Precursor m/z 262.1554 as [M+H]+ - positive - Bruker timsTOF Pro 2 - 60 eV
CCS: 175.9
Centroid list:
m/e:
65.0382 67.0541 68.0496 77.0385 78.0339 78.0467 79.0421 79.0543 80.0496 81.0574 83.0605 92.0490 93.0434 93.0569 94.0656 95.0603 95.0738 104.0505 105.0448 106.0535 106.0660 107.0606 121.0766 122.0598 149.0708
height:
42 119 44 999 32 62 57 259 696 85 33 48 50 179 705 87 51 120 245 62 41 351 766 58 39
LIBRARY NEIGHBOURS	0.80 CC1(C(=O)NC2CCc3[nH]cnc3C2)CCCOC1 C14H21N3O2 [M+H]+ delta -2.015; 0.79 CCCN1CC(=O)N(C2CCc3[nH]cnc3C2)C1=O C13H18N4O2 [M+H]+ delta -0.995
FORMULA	C14H19N3O2
FRAGMENTS	121.0766 C7H9N2+; 107.0606 C6H7N2+; 105.0448 C6H5N2+; 94.0656 C6H8N+; 93.0569 C6H7N+; 80.0496 C5H6N+; 79.0543 C6H7+; 77.0385 C6H5+
SMILES	C1(NC(=O)C2CC2c2cnn(C)c2)CC2CCC1O2
NAME	(1R,2R)-2-(1-methyl-1H-pyrazol-4-yl)-N-[(1S,2R,4R)-7-oxabicyclo[2.2.1]heptan-2-yl]cyclopropane-1-carboxamide
